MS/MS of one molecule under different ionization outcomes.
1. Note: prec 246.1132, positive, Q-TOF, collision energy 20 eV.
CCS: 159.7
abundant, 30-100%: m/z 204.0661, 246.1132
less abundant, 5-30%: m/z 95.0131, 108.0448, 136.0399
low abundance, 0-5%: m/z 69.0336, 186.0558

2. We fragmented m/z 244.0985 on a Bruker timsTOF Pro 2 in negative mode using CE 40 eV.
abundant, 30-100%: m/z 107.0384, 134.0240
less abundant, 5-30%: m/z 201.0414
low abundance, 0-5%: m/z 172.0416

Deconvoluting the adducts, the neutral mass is 245.1059 from 246.1132 as [M+H]+; 245.1058 from 244.0985 as [M-H]-.
{"formula": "C14H15NO3", "fragments": "from the [M-H]- precursor, 134.0240 C7H4NO2-; 107.0384 C6H5NO-", "smiles": "CC(C)Oc1ccc(NC(=O)c2ccoc2)cc1", "name": "N-[4-(propan-2-yloxy)phenyl]furan-3-carboxamide"}
